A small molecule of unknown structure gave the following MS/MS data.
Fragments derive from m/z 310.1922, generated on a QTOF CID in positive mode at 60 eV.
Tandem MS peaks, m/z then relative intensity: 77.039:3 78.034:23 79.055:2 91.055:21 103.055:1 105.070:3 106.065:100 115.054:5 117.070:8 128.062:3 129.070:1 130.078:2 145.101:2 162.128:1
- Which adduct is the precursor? [M+H]+
- Ion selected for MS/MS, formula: C19H24N3O+
- Formula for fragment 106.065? C7H8N+
- Fragment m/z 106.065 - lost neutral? C12H16N2O
- Molecular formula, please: C19H23N3O
- Double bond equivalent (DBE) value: 10
- Predicted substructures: urea, benzene ring, pyridine, pyrrolidine
- Translate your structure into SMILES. CC(NC(=O)N1CCC(Cc2ccccc2)C1)c1ccccn1
- Which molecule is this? 3-benzyl-N-[1-(pyridin-2-yl)ethyl]pyrrolidine-1-carboxamide
